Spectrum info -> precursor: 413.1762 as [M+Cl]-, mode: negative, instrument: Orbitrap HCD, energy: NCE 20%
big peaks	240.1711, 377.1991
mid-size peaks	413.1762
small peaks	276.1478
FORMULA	C19H27FN4O3
PRECURSOR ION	C19H27ClFN4O3-
NEUTRAL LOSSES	ClH (hydrogen chloride) to 377.1991
GROUPS	amide; urea; benzene ring; piperidine; aryl fluoride
SMILES	CC(C)C(=O)NCCNC(=O)C1CCCN(C(=O)Nc2ccccc2F)C1
